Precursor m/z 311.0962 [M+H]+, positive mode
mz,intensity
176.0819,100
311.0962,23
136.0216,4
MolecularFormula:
C16H14N4OS
What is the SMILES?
O=C(NC1CN(c2ccccn2)C1)c1nc2ccccc2s1
MS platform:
Orbitrap ID-X
Collision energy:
20% (normalized)
